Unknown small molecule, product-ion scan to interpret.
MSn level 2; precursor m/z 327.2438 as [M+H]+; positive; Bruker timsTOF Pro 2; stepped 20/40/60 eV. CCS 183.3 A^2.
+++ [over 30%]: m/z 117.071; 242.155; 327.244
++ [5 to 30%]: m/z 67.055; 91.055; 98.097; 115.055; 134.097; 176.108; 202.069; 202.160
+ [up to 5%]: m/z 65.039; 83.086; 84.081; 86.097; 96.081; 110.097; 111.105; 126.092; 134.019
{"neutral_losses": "C5H11N (piperidine) to 242.155", "formula": "C21H30N2O", "name": "2-(cyclopent-2-en-1-yl)-N-[1-phenyl-3-(piperidin-1-yl)propan-2-yl]acetamide", "smiles": "O=C(CC1C=CCC1)NC(Cc1ccccc1)CN1CCCCC1"}
